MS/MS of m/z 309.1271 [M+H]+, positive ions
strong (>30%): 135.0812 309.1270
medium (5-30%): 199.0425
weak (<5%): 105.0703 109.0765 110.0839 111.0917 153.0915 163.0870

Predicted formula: C15H20N2O3S. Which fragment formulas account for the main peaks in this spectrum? 199.0425 C9H11O3S+; 135.0812 C9H11O+. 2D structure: CCc1nc(C)cn1S(=O)(=O)c1cc(OC)c(C)cc1C. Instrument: Bruker timsTOF Pro 2. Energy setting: 20 eV. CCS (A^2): 170.7.
